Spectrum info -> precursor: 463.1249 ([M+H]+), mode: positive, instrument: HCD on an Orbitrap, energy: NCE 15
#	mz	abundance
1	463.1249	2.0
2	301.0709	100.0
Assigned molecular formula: C22H22O11. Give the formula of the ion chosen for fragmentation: C22H23O11+. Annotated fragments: 301.0709 C16H13O6+. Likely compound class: Flavonoids / Flavonoid glycosides. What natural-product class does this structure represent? Shikimates and Phenylpropanoids; Flavonoids; Flavones. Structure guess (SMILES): COc1c(OC2OC(CO)C(O)C(O)C2O)cc2oc(-c3ccc(O)cc3)cc(=O)c2c1O. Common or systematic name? Homoplantaginin. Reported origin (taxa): Salvia rosmarinus, Scutellaria albida, Salvia officinalis and others.
